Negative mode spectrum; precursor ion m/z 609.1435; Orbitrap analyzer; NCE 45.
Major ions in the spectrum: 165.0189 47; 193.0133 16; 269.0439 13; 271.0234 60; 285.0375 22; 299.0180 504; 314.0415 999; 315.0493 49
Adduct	[M-H]-
Formula	C27H30O16
Groups	phenol; alcohol; methoxy; glycoside; benzene ring
Smiles	COc1cc(O)c2c(=O)c(OC3OC(CO)C(O)C(O)C3OC3OCC(O)C(O)C3O)c(-c3ccc(O)c(O)c3)oc2c1
